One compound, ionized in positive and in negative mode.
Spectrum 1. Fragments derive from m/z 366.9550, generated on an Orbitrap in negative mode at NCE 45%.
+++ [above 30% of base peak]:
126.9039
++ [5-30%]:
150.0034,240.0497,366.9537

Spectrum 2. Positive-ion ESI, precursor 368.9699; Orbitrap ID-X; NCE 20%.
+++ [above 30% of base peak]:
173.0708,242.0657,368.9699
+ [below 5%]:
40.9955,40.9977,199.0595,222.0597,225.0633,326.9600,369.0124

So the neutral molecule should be 367.9623 from 366.9550 as [M-H]-; 367.9626 from 368.9699 as [M+H]+.
formula: C11H8F3IN2O
fragments: from the [M+H]+ precursor, 242.0657 C11H9F3N2O+; 225.0633 C11H8F3N2+; 173.0708 C10H9N2O+
smiles: Cc1cc(I)ccc1-n1[nH]c(C(F)(F)F)cc1=O
